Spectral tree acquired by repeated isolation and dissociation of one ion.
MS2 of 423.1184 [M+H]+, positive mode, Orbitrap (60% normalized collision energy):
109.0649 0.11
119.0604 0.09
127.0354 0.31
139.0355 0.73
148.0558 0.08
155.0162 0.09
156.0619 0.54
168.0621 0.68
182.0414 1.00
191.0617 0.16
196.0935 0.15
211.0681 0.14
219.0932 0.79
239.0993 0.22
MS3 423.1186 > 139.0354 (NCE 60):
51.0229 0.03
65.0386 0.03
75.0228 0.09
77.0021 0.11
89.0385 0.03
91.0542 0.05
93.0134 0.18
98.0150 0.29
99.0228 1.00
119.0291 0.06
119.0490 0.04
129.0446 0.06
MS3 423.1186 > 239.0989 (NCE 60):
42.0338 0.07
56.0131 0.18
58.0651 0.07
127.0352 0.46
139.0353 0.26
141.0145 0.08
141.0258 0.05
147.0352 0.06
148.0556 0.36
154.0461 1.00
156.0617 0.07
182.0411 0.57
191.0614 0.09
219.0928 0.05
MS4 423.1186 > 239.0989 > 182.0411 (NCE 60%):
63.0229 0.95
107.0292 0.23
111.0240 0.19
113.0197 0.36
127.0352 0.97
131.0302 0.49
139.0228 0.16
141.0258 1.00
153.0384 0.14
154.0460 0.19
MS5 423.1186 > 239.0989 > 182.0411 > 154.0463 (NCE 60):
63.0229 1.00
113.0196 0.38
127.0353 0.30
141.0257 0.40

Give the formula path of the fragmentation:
C20H21F2N2O4S+ -(C12H16N2O4S)-> C8H5F2+
C20H21F2N2O4S+ -(C8H8O3S)-> C12H13F2N2O+ -(C3H7N)-> C9H6F2NO+ -(CO)-> C8H6F2N+
Predicted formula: C20H20F2N2O4S
Can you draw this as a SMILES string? O=S(=O)(CCCN1C(=O)NC(C)(c2ccc(F)cc2F)C1=O)c1ccc(C)cc1
